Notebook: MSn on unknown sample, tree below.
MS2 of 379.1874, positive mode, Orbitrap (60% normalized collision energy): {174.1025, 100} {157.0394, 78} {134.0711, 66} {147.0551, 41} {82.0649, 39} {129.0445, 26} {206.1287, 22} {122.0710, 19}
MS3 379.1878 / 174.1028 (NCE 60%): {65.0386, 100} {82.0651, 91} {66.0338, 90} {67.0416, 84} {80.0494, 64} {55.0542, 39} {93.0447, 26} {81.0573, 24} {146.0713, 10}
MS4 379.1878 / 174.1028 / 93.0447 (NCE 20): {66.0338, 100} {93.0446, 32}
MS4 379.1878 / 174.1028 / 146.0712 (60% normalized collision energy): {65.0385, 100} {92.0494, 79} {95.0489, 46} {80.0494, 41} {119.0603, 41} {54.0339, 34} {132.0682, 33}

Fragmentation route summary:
C20H23N6O2+, minus C10H11N3O2 gives C10H12N3+, minus C5H7N gives C5H5N2+
C20H23N6O2+, minus C10H11N3O2 gives C10H12N3+, minus C2H4 gives C8H8N3+
1. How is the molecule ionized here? [M+H]+
2. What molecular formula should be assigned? C20H22N6O2
3. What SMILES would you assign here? COC1CC(CNC(=O)c2cnc3cnccc3c2)N(c2cc(C)ncn2)C1
